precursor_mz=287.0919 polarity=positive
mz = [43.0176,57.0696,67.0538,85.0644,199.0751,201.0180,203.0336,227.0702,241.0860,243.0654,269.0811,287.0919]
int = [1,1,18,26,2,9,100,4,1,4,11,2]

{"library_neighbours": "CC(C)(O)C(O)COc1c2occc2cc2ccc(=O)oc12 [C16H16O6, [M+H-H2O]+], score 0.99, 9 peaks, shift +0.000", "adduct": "[M+H]+", "candidate_formulas": "C7H16FN4O5P (+1.4 ppm), C10H20Cl2N2O3 (-1.7 ppm), C16H14O5 (+1.7 ppm), C8H18N2O7S (+4.0 ppm); 19 CHNOPSFCl formulas within 5 ppm", "formula": "C16H14O5", "fragments": "203.0336 C11H7O4+; 85.0644 C5H9O+; 67.0538 C5H7+", "class": "Furanocoumarins", "np_class": "Shikimates and Phenylpropanoids; Coumarins; Furocoumarins", "name": "Heraclenin", "smiles": "CC1(C)OC1COc1c2occc2cc2ccc(=O)oc12", "instrument": "Orbitrap ID-X", "collision_energy": "20% (normalized)"}
